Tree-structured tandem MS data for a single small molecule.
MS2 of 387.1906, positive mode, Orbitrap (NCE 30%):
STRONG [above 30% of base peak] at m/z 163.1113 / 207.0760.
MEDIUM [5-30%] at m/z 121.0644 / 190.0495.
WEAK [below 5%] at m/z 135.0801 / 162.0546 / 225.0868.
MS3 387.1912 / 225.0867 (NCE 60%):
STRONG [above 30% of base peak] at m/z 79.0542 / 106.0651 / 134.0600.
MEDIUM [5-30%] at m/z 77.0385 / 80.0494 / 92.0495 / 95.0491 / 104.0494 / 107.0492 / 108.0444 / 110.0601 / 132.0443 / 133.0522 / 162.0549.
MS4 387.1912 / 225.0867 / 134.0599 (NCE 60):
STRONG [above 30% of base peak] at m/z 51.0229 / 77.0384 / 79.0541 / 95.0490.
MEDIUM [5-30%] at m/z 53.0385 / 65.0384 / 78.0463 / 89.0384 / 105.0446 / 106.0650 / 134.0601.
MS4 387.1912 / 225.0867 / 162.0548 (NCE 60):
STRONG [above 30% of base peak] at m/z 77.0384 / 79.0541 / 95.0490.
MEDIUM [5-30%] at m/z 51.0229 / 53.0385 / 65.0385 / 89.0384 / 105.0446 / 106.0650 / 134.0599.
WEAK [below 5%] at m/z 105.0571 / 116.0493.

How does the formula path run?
C21H27N2O5+, minus C11H14O gives C10H13N2O4+, minus C2H5NO3 gives C8H8NO+
C21H27N2O5+, minus C11H14O gives C10H13N2O4+, minus CH5NO2 gives C9H8NO2+
1. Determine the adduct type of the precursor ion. [M+H]+
2. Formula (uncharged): C21H26N2O5
3. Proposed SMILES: c1cc(CC(C)(C)NCC(O)c2cc(O)cc3c2OCC(=O)N3)ccc1OC
4. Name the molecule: Olodaterol
